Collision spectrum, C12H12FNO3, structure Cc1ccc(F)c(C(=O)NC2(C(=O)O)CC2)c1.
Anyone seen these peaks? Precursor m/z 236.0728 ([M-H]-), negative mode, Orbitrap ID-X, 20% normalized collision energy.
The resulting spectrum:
mz,intensity
109.046,5
116.050,3
132.045,6
163.044,3
172.077,18
192.083,2
216.066,15
236.072,100
